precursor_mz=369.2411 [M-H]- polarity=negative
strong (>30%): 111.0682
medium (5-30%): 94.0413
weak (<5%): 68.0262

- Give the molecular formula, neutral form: C20H30N6O
- Determine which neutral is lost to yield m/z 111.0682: C16H22N2O
- Substructures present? tertiary amine; urea; benzene ring; piperidine
- Common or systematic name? 1-[(1-benzyl-4-ethylpiperidin-4-yl)methyl]-3-[1-(1H-1,2,4-triazol-3-yl)ethyl]urea
- Structure, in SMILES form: CCC1(CNC(=O)NC(C)c2nc[nH]n2)CCN(Cc2ccccc2)CC1
- Which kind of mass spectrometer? Bruker timsTOF Pro 2
- Energy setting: 40 eV
- CCS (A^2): 198.8
